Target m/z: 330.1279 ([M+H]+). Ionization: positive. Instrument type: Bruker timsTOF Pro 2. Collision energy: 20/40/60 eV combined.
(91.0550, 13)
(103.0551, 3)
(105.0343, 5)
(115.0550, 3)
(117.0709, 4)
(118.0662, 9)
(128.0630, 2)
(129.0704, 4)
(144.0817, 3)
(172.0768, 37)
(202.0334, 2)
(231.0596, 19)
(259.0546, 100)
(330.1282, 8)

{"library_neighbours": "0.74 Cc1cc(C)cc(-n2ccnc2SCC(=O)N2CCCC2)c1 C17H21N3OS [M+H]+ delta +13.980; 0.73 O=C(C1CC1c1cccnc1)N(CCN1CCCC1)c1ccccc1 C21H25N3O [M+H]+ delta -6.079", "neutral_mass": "329.1198", "formula": "C17H19N3O2S", "rdbe": "10", "smiles": "C(NC(=O)CSc1nc(=O)c(C)c(-c2ccccc2)[nH]1)C1CC1"}
